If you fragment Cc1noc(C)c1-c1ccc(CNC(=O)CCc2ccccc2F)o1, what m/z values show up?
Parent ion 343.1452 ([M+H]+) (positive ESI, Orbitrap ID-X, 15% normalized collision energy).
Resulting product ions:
  164.070	2 C9H10NO2+
  176.070	100 C10H10NO2+
  180.113	6
  193.097	92 C10H13N2O2+
  343.144	11 C19H20FN2O3+
